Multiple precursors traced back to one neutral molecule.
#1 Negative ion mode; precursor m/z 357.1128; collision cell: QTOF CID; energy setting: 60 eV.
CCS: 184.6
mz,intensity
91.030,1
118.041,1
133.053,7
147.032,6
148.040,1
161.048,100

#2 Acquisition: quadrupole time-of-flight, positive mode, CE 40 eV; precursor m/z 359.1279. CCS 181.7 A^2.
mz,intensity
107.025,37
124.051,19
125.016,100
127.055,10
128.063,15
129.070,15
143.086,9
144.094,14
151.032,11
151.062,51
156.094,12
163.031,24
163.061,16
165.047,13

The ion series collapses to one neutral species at 358.1201 from 357.1128 as [M-H]-; 358.1206 from 359.1279 as [M+H]+.
1. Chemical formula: C18H19ClN4O2
2. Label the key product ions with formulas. from the [M-H]- precursor, 161.048 C7H5N4O-, 147.032 C6H3N4O-, 133.053 C6H5N4-
3. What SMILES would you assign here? Cc1noc2ncnc(NCC3(c4cccc(Cl)c4)CCOCC3)c12
